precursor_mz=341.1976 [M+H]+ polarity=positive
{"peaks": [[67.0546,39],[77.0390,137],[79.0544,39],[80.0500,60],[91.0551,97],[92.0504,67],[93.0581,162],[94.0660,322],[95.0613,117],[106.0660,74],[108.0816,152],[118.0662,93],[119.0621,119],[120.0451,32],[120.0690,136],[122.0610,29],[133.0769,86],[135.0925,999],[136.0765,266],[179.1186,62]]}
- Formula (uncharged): C19H24N4O2
- What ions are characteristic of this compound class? 77.0390 = phenyl
- Predicted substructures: amide; phenol; aniline nitrogen; benzene ring; piperazine; pyrazole
- Output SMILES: Cn1ncc2c1CC(C(=O)N1CCN(c3ccccc3O)CC1)CC2
- MS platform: Bruker timsTOF Pro 2
- Collision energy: 60 eV
- Collision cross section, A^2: 190.8
